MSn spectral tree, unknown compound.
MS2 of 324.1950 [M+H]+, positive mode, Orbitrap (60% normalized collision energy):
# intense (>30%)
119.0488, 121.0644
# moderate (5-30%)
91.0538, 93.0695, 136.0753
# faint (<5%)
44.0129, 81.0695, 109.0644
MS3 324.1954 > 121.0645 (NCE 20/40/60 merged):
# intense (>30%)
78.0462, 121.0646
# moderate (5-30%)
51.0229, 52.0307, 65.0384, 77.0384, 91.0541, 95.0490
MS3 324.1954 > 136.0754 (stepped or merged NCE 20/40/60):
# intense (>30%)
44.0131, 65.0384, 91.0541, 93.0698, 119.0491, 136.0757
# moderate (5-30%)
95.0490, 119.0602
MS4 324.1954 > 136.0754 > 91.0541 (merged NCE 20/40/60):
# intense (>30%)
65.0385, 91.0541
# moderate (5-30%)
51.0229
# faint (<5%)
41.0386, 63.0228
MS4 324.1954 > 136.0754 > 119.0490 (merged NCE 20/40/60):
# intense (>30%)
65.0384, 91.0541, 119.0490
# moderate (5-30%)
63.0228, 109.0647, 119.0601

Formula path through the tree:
C21H26NO2+ -(C13H17NO)-> C8H9O+
C21H26NO2+ -(C13H16O)-> C8H10NO+ -(CH3NO)-> C7H7+
C21H26NO2+ -(C13H16O)-> C8H10NO+ -(H3N)-> C8H7O+
{"formula": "C21H25NO2", "smiles": "c1(C2(CNC(=O)c3ccc(C)cc3)CCCC2)ccc(OC)cc1"}
